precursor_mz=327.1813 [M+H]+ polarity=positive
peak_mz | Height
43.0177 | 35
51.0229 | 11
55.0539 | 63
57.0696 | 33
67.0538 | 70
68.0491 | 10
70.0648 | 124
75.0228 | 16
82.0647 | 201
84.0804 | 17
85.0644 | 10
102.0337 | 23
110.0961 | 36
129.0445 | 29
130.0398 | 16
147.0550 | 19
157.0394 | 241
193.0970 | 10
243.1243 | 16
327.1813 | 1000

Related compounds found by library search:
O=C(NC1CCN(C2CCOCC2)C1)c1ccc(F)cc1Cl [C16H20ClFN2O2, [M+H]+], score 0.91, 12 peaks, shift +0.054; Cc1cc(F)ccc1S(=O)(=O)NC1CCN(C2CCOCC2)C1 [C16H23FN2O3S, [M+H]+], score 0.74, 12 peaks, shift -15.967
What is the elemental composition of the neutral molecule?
C18H22N4O2
What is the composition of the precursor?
C18H23N4O2+
Determine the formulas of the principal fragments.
157.0394 C9H5N2O+; 110.0961 C7H12N+; 82.0647 C5H8N+; 70.0648 C4H8N+; 67.0538 C5H7+; 57.0696 C4H9+; 55.0539 C4H7+; 43.0177 C2H3O+
What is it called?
N-[1-(Oxan-4-yl)pyrrolidin-3-yl]quinoxaline-6-carboxamide
Annotation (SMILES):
O=C(NC1CCN(C2CCOCC2)C1)c1ccc2nccnc2c1
Instrument:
Orbitrap ID-X, MSn scans merged into one pseudo-MS2
CE:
merged NCE 15/20/40/45/60
